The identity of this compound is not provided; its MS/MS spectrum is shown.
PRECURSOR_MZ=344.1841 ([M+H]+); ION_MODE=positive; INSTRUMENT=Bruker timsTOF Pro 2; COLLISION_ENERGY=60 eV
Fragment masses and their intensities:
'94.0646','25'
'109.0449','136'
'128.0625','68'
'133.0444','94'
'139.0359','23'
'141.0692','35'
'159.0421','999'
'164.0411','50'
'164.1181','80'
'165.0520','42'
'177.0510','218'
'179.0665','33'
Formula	C18H24F3NO2
Groups	amide, benzene ring, trifluoromethyl
Smiles	CC(C)(C)C(=O)NCC1(c2cccc(C(F)(F)F)c2)CCOCC1
